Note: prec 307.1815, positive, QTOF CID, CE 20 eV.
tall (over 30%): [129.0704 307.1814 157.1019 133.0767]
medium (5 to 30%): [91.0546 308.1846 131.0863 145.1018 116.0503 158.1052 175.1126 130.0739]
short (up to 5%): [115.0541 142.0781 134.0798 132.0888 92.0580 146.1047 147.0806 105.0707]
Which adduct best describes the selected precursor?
[M+H]+
Anyone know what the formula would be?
C20H22N2O
Functional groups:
secondary amine, nitrile, benzene ring
Predicted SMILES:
c1cccc(C2(CNCc3ccc(C#N)cc3)CCOCC2)c1
